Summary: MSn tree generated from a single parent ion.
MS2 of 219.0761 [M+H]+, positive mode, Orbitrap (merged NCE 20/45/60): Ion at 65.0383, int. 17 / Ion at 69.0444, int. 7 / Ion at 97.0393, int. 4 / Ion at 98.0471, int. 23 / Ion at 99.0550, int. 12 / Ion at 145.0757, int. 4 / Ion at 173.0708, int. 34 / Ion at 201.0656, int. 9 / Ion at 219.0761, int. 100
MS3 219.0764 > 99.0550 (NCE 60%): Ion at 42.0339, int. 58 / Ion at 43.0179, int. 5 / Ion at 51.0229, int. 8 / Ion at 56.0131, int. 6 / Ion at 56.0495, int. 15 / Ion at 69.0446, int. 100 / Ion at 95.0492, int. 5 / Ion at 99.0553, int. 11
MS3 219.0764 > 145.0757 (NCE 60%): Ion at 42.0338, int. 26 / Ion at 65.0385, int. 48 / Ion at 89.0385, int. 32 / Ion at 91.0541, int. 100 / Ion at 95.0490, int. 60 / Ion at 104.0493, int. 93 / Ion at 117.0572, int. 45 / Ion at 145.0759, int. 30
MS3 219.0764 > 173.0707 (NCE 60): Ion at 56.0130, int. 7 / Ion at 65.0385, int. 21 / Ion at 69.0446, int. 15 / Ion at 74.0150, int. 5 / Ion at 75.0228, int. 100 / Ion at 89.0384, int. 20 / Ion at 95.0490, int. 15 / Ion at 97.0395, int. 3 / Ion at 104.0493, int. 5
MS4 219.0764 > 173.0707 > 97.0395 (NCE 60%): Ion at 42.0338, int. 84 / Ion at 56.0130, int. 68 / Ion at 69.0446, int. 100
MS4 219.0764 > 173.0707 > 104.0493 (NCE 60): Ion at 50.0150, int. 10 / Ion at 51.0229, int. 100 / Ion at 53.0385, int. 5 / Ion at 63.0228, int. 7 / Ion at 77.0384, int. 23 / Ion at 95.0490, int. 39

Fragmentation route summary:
C11H11N2O3+ -(C7H4O2)-> C4H7N2O+
C11H11N2O3+ -(C2H2O3)-> C9H9N2+
C11H11N2O3+ -(CH2O2)-> C10H9N2O+ -(C6H4)-> C4H5N2O+
Formula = C11H10N2O3
Smiles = c1cnc(Oc2cccc(C(=O)O)c2)n1C
Name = 3-[(1-methyl-1h-imidazol-2-yl)oxy]benzoic acid
